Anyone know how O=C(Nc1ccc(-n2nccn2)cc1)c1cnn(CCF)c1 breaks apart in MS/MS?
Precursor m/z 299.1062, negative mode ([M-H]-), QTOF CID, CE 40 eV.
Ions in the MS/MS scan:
66.0357|10; 91.0309|4; 93.0463|60 <C5H5N2->; 105.0457|3 <C6H5N2->; 105.0484|2
113.0521|10 <C5H6FN2->; 159.0680|100 <C8H7N4->; 183.0677|2
